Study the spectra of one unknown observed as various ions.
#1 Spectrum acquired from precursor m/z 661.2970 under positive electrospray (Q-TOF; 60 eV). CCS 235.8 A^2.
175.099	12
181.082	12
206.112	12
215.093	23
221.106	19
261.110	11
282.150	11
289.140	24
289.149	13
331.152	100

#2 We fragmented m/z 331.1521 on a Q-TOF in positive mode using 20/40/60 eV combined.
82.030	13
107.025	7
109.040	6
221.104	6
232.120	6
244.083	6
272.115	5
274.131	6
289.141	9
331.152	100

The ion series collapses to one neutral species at 330.1449 from 661.2970 as [2M+H]+, 330.1448 from 331.1521 as [M+H]+.
Best-fit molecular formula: C15H18N6O3
Which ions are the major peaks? from the [M+H]+ precursor, 109.040 C5H5N2O+, 107.025 C5H3N2O+, 82.030 C4H4NO+
In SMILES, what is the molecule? Cc1nc(C2CCCN(c3c(C#N)c(=O)n(C)c(=O)n3C)C2)no1
